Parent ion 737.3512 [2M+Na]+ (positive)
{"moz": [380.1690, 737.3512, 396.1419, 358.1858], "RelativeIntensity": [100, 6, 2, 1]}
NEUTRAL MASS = 357.1801
FORMULA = C18H23N5O3
FRAGMENTS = 380.1690 C18H23N5NaO3+
RDBE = 10
INSTRUMENT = Bruker timsTOF Pro 2
COLLISION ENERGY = stepped 20/40/60 eV
CCS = 264.9
